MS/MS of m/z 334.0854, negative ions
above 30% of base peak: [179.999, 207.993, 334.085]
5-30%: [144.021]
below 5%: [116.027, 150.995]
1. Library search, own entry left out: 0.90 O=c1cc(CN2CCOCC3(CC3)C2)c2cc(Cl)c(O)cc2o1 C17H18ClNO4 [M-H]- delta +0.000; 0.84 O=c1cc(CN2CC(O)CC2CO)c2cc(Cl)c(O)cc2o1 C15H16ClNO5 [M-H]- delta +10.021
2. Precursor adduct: [M-H]-
3. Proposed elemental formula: C17H18ClNO4
4. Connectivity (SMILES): O=c1cc(CN2CCOC3CCCC32)c2cc(Cl)c(O)cc2o1
5. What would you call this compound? 4-{[(4aR,7aS)-octahydrocyclopenta[b][1,4]oxazin-4-yl]methyl}-6-chloro-7-hydroxy-2H-chromen-2-one
6. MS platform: Bruker timsTOF Pro 2
7. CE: 40 eV
8. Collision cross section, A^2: 180.3
